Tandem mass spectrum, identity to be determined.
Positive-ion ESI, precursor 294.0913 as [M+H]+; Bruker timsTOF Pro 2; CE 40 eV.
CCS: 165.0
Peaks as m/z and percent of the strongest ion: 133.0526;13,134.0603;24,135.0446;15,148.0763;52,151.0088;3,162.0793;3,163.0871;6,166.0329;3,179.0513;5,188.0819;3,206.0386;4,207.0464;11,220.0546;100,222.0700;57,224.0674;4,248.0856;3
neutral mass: 293.0834
precursor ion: C13H16N3O3S+
fragments: 222.0700 C10H12N3OS+, 220.0546 C10H10N3OS+, 206.0386 C9H8N3OS+
neutral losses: C3H6O2 (C3H6O2 (methyl acetate or propionic acid)) to 220.0546; C4H8O2 (C4H8O2) to 206.0386
formula: C13H15N3O3S
rdbe: 8
groups: carboxylic acid; methoxy; thioether; benzene ring
name: 2-{[5-(4-methoxyphenyl)-4-methyl-4H-1,2,4-triazol-3-yl]sulfanyl}propanoic acid
smiles: COc1ccc(-c2nnc(SC(C)C(=O)O)n2C)cc1
